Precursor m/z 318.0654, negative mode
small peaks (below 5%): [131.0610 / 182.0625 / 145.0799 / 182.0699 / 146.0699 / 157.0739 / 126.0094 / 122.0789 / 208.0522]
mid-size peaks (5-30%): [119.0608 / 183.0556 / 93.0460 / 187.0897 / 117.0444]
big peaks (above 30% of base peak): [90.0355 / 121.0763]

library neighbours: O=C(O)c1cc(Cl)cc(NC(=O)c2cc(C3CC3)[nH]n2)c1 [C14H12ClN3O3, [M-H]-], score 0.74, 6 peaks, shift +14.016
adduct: [M-H]-
neutral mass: 319.0724
candidate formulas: C15H14ClN3O3 (+1.0 ppm), C10H23Cl2N3S2 (+5.1 ppm), C16H17NO2S2 (+8.2 ppm); 68 CHNOPSFCl formulas within 10 ppm
formula: C15H14ClN3O3
fragments: 131.0610 C8H7N2-; 119.0608 C7H7N2-; 93.0460 C5H5N2-; 90.0355 C6H4N-
name: 3-chloro-5-(4,5,6,7-tetrahydro-1H-indazole-3-amido)benzoic acid
smiles: O=C(O)c1cc(Cl)cc(NC(=O)c2n[nH]c3c2CCCC3)c1
instrument: Bruker timsTOF Pro 2
collision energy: 60 eV
ccs: 176.3
